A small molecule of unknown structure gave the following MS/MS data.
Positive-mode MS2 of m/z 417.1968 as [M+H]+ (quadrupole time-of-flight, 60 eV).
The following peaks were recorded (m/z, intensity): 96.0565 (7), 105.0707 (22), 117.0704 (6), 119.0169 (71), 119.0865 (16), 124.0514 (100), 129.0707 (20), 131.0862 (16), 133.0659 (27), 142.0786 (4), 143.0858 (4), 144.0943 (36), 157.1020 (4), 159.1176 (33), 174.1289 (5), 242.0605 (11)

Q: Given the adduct [M+H]+, what is the neutral mass? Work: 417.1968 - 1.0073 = 416.1895 Da.
127 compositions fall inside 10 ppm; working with C21H28N4O3S (+3.2 ppm; RDBE 10).
Product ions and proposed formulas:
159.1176 C12H15+, loss of C9H14N4O3S
144.0943 C11H12+, loss of C10H17N4O3S
131.0862 C10H11+, loss of C11H18N4O3S
129.0707 C10H9+, loss of C11H20N4O3S
124.0514 C5H6N3O+, loss of C16H23NO2S
119.0865 C9H11+, loss of C12H18N4O3S
119.0169 C4H7O2S+, loss of C17H22N4O
105.0707 C8H9+, loss of C13H20N4O3S
96.0565 C4H6N3+, loss of C17H23NO3S
For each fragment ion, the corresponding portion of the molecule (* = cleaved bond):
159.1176 *CCC(C*)c1cc(C)cc(C)c1
124.0514 *C(=O)Nc1cc(C)nn1*
119.0865 *C(*)c1cc(C)cc(C)c1
119.0169 *C1CCS(=O)(=O)C1
Note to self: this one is Cc1cc(C)cc(C2CCN(C(=O)Nc3cc(C)nn3C3CCS(=O)(=O)C3)C2)c1, C21H28N4O3S.
